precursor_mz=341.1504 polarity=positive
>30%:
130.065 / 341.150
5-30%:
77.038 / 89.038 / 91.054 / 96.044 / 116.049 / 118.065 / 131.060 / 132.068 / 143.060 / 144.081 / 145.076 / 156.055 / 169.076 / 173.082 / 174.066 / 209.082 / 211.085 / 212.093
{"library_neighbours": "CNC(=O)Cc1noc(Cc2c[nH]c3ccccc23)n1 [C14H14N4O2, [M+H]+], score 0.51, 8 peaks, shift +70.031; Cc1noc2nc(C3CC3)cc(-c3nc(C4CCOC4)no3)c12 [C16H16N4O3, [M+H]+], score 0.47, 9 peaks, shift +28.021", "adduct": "[M+H]+", "formula": "C20H16N6", "fragments": "212.093 C11H10N5+, 211.085 C11H9N5+, 144.081 C10H10N+, 130.065 C9H8N+, 116.049 C8H6N+", "smiles": "[nH]1cc(CCc2nc3nccc(-c4ccccn4)n3n2)c2ccccc12", "instrument": "Orbitrap ID-X, MSn scans merged into one pseudo-MS2", "collision_energy": "stepped or merged NCE 20/40/45/60"}
